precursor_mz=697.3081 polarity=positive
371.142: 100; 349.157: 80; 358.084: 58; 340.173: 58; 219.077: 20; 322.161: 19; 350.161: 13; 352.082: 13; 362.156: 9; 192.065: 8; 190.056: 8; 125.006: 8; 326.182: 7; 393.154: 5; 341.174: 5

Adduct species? [2M+H]+. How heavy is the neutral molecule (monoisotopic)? 348.1508. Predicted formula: C18H24N2O3S. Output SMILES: CS(=O)(=O)CC1CCN(C(=O)NCC2C3Cc4ccccc4C23)C1. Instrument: Bruker timsTOF Pro 2. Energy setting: 40 eV. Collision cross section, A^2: 247.5.
